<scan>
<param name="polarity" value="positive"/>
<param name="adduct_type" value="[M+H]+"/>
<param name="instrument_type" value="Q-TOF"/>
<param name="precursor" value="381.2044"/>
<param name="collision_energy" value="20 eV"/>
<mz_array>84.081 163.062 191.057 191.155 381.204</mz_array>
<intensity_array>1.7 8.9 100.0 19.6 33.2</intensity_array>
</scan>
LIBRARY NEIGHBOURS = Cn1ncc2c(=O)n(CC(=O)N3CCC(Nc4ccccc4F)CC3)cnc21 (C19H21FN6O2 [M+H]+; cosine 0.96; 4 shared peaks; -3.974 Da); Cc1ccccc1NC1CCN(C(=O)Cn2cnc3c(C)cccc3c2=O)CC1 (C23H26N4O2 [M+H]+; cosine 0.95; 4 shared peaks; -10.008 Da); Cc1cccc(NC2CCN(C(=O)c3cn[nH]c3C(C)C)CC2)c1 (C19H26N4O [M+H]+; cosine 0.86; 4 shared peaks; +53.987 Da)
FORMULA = C20H24N6O2
PRECURSOR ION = C20H25N6O2+
FRAGMENTS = 191.155 C12H19N2+, 191.057 C8H7N4O2+, 163.062 C7H7N4O+
GROUPS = amide; aniline nitrogen; benzene ring; piperidine; pyrazole; pyrimidine
SMILES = c1cc(C)cc(NC2CCN(C(=O)Cn3cnc4c(cnn4C)c3=O)CC2)c1
